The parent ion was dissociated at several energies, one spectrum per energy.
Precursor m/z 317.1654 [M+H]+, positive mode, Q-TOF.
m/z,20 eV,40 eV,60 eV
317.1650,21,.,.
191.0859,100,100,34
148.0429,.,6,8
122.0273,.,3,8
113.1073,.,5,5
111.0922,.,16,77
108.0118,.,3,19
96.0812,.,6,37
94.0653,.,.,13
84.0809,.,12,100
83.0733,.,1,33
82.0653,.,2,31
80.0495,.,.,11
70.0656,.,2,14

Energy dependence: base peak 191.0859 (C7H15N2O2S+) at low CE -> 84.0809 (C5H10N+) at high CE.
{"fragments": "191.0859 C7H15N2O2S+, 111.0922 C6H11N2+, 108.0118 C2H6NO2S+, 96.0812 C6H10N+, 94.0653 C6H8N+, 84.0809 C5H10N+, 83.0733 C5H9N+, 82.0653 C5H8N+", "formula": "C13H24N4O3S", "smiles": "CC(C)(C)c1nc(CN2CCCC(NS(C)(=O)=O)C2)no1"}
